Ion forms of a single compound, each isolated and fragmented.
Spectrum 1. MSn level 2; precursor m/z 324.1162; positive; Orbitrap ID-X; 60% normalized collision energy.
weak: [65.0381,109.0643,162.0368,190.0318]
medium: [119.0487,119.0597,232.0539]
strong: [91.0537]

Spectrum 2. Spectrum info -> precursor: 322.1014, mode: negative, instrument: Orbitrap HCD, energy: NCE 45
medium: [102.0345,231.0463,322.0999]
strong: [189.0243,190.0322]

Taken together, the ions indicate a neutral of 323.1089 from 324.1162 as [M+H]+; 323.1087 from 322.1014 as [M-H]-.
formula	C18H17N3OS
fragments	from the [M+H]+ precursor, 232.0539 C11H10N3OS+; 119.0487 C8H7O+; 91.0537 C7H7+
smiles	Cc1ccc(C(=O)c2sc(NCc3ccccc3)nc2N)cc1
